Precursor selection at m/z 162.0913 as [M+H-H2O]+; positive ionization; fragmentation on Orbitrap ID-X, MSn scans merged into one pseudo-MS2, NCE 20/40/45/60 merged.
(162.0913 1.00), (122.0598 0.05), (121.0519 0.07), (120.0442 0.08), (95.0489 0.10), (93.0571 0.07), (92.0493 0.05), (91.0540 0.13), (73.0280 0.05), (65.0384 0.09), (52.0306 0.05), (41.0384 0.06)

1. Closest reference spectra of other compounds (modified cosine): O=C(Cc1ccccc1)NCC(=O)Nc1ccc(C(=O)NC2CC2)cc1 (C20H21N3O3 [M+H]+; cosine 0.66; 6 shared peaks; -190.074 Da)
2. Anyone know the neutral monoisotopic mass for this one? 179.0946
3. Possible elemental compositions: C10H13NO2 (-0.2 ppm), C5H14ClN5 (+4.6 ppm)
4. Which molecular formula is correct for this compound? C10H13NO2
5. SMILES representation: Cc1cc(C(=O)O)c(C)n1C1CC1
